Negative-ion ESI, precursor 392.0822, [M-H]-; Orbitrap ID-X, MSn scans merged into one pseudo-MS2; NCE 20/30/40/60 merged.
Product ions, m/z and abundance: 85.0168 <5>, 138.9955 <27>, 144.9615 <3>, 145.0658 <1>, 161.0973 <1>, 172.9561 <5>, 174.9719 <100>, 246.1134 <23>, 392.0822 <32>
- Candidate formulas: C11H17ClFN9O2S (-0.9 ppm), C20H21Cl2NO3 (-0.9 ppm), C12H21ClN7O2PS (-2.2 ppm); 77 CHNOPSFCl formulas within 5 ppm
- So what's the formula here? C20H21Cl2NO3
- Parent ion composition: C20H20Cl2NO3-
- Anyone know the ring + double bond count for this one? 10
- Can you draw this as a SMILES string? O=C(NCC1(c2ccccc2)CCOCC1)C(O)c1cc(Cl)cc(Cl)c1
